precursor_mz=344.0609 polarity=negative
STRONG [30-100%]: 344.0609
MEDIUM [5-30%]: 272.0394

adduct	[M-H]-
neutral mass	345.0680
candidate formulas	C14H16FNO6S (-0.2 ppm), C17H13ClFN3O2 (+0.4 ppm), C13H11F4N5S (+3.0 ppm), C9H11F4N5O5 (-4.2 ppm); 43 CHNOPSFCl formulas within 5 ppm
formula	C17H13ClFN3O2
fragments	272.0394 C14H8ClFN3-
smiles	CCOC(=O)c1nc(Nc2ccc(F)c(Cl)c2)c2ccccc2n1
instrument	Orbitrap ID-X
collision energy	NCE 20
